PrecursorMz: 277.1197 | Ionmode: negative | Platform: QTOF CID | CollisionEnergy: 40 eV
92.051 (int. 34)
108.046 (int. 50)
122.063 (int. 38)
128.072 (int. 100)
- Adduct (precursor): [M-H]-
- Elemental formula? C14H18N2O4
- Which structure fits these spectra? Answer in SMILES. Cc1ccn(CC(=O)N2CC(C)C(C(=O)O)C2)c(=O)c1
- Which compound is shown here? rac-(3R,4R)-4-methyl-1-[2-(4-methyl-2-oxo-1,2-dihydropyridin-1-yl)acetyl]pyrrolidine-3-carboxylic acid
